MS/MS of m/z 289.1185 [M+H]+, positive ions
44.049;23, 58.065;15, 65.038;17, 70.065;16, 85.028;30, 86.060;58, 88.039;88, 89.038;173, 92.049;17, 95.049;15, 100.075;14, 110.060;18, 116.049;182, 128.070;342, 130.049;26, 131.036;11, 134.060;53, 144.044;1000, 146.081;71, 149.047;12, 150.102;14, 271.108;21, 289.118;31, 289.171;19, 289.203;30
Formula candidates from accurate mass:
C15H16N2O4 (+0.8 ppm), C10H19F3N2O2S (-2.5 ppm), C12H17FN2O5 (-3.2 ppm), C18H15F3 (-4.7 ppm); 19 CHNOPSFCl formulas within 5 ppm
Write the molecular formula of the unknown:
C15H16N2O4
Exercise: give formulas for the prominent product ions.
146.081 C6H12NO3+; 144.044 C9H6NO+; 128.070 C6H10NO2+; 116.049 C8H6N+; 88.039 C3H6NO2+
Determine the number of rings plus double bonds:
9
Give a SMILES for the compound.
O=C(O)CC1CN(C(=O)c2cc3ccccc3[nH]2)CCO1
Instrument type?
Orbitrap ID-X
CE:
NCE 20/30/60 merged
